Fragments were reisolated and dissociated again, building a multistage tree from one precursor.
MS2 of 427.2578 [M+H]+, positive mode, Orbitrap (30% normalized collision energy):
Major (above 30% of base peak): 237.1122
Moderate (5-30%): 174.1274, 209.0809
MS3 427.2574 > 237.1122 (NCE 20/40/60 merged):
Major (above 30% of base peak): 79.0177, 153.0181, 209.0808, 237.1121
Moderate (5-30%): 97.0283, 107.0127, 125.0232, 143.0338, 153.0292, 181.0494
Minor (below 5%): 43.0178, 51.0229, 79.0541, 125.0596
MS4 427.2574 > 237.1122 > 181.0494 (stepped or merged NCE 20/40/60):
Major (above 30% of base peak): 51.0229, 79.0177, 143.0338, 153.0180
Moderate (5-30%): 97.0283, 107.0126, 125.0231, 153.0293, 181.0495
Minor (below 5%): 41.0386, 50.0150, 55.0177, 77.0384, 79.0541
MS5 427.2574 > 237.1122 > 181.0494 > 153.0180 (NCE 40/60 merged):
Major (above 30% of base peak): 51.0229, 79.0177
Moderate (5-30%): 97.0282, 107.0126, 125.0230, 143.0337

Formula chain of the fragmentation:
C25H35N2O4+ -(C12H18N2)-> C13H17O4+ -(C4H8)-> C9H9O4+ -(C2H4)-> C7H5O4+
- Formula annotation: C25H34N2O4
- Molecular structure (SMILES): CCOc1cc(C(=O)NCCc2ccc3c(c2)CCCN3C)cc(OCC)c1OCC
